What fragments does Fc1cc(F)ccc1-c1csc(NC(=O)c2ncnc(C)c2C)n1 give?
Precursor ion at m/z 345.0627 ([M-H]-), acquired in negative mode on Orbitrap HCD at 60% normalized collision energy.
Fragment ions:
(191.0087,999) (C9H4FN2S-)
(175.0627,913)
(190.0009,279) (C9H3FN2S-)
(168.9931,194)
(41.9983,80) (CNO-)
(107.0615,79) (C6H7N2-)
(211.0147,38) (C9H5F2N2S-)
(132.0569,32) (C7H6N3-)
(145.0208,25)
(166.0128,22)
(325.0567,22) (C16H10FN4OS-)
